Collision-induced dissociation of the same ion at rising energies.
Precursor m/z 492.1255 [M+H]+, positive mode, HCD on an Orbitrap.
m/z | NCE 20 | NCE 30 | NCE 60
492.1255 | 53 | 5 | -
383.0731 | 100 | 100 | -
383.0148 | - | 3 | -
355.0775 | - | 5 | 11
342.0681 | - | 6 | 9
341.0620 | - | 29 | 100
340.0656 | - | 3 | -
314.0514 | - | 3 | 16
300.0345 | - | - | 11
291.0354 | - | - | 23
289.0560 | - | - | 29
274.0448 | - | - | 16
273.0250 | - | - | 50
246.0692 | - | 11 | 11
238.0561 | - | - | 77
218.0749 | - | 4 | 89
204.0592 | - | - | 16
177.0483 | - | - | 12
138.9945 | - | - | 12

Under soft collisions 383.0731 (C19H16ClN4OS+) leads; under hard collisions 341.0620 (C17H14ClN4S+) leads.
FRAGMENTS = 383.0731 C19H16ClN4OS+; 355.0775 C18H16ClN4S+; 341.0620 C17H14ClN4S+; 314.0514 C16H13ClN3S+; 289.0560 C15H14ClN2S+; 274.0448 C15H13ClNS+; 246.0692 C12H12N3OS+; 218.0749 C11H12N3S+
FORMULA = C25H22ClN5O2S
NAME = birabresib
SMILES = Cc1sc2c(c1C)C(c1ccc(Cl)cc1)=NC(CC(=O)Nc1ccc(O)cc1)c1nnc(C)n1-2
